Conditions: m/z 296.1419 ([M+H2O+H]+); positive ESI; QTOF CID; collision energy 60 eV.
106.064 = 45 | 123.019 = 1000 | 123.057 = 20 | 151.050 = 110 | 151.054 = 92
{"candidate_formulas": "C12H21FNO3P (-0.9 ppm), C9H19F4N3S (+1.7 ppm), C14H16FN3O2 (+5.1 ppm); 21 CHNOPSFCl formulas within 10 ppm", "formula": "C14H16FN3O2", "fragments": "151.050 C7H7N2O2+, 123.019 C5H3N2O2+", "smiles": "Cc1cc(CNC(=O)NCCc2cccc(F)c2)no1"}
